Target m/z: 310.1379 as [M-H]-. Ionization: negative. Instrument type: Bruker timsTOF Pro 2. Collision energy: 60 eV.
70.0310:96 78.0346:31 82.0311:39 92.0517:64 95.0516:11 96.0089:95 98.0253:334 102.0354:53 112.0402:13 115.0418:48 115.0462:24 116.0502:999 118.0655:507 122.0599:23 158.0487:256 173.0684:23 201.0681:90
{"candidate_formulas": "C15H19F2N3O2 (+2.1 ppm), C20H22ClN (+3.5 ppm), C10H19F6N3O (+6.3 ppm), C10H17F4N7 (-9.6 ppm); 27 CHNOPSFCl formulas within 10 ppm", "formula": "C15H19F2N3O2", "fragments": "201.0681 C11H9N2O2-, 158.0487 C9H6N2O-, 118.0655 C8H8N-, 116.0502 C8H6N-, 102.0354 C7H4N-, 98.0253 C4H4NO2-, 96.0089 C4H2NO2-, 70.0310 C3H4NO-", "smiles": "CN1C(=O)CC(C(=O)NCCC(C)(F)F)C1c1cccnc1"}
